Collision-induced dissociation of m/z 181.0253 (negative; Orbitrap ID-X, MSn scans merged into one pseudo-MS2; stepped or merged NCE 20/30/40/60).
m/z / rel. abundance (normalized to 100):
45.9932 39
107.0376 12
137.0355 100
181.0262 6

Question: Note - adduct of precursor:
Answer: [M-H]-
Question: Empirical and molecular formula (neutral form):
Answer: C7H6N2O4
Question: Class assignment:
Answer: Benzene and substituted derivatives
Question: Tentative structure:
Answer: Nc1ccc([N+](=O)[O-])cc1C(=O)O
Question: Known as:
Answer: 2-AMINO-5-NITROBENZOIC ACID
